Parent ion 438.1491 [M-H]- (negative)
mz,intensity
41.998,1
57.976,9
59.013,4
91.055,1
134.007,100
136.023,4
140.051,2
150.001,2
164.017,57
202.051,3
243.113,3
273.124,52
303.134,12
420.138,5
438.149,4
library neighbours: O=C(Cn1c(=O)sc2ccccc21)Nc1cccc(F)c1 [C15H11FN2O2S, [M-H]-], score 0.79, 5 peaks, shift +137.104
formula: C23H25N3O4S
smiles: C(=O)(C(Cc1ccccc1)NC(=O)C(O)C(O)c1nc2ccccc2s1)N1CCCC1
instrument: Orbitrap ID-X
collision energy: stepped or merged NCE 15/20/60
